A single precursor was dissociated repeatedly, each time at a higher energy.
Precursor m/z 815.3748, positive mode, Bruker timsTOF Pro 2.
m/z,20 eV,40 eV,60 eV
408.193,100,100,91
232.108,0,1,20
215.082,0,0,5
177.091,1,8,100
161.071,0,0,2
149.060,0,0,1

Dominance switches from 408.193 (C23H26N3O4+) to 177.091 (C11H13O2+) across the collision energy range.
1. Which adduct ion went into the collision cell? [2M+H]+
2. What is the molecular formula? C23H25N3O4
3. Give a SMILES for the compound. Cc1cccc2c(=O)n(CCC(=O)NC(C)(C)c3ccc4c(c3)OCCO4)cnc12
